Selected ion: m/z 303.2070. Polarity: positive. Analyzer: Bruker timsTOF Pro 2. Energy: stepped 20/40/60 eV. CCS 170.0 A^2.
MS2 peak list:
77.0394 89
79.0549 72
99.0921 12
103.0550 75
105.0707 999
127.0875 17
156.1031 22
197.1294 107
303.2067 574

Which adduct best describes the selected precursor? [M+H]+
Provide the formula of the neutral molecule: C18H26N2O2
Elucidated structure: c1(C)ccccc1CN1CCCN(C(=O)C2CCOC2)CC1
Compound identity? 1-[(2-methylphenyl)methyl]-4-(oxolane-3-carbonyl)-1,4-diazepane
